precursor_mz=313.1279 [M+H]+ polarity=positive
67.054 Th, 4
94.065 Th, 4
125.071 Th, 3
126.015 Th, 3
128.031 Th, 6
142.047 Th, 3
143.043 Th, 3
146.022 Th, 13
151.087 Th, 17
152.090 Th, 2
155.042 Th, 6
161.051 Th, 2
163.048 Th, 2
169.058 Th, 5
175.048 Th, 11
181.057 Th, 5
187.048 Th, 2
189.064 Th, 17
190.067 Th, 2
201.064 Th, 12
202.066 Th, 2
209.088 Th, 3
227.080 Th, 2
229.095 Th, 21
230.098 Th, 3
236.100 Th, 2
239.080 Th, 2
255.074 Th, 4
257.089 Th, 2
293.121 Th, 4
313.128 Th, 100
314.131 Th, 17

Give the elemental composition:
C14H15F3N4O
Q: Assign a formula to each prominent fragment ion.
229.095 C11H12F3N2+; 201.064 C9H8F3N2+; 189.064 C8H8F3N2+; 151.087 C8H11N2O+; 146.022 C6H3F3N+
Report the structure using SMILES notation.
C1CCC(c2nc(C)no2)CN1c1cccc(C(F)(F)F)n1
Instrument:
Bruker timsTOF Pro 2
Collision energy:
20/40/60 eV combined
Collision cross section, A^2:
159.4
